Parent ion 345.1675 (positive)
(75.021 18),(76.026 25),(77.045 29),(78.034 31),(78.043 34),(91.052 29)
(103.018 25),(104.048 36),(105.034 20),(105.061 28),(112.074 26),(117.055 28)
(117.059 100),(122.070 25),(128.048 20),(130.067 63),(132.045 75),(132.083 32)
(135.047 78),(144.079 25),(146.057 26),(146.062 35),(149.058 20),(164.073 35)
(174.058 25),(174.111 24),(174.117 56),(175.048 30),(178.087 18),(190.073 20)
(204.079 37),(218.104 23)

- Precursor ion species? [M+H]+
- Formula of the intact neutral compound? C16H20N6O3
- Give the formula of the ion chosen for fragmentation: C16H21N6O3+
- The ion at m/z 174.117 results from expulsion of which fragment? C5H7N4O3
- What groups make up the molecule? ester, amide, methoxy, aniline nitrogen, benzene ring, piperazine
- Propose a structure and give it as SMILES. COC(=O)c1ccc(N2CCN(C(=O)Cn3cnnn3)C(C)C2)cc1
- MS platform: Bruker timsTOF Pro 2
- CE: 60 eV
- CCS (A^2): 181.9
